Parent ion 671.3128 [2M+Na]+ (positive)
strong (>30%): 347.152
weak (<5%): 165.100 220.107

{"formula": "C15H24N4O2S", "rdbe": "6", "smiles": "c1(C)cnc(C(C)CNC(=O)N2CCCN(CC)C(=O)C2)s1", "instrument": "Bruker timsTOF Pro 2", "collision_energy": "stepped 20/40/60 eV", "ccs": "259.5"}
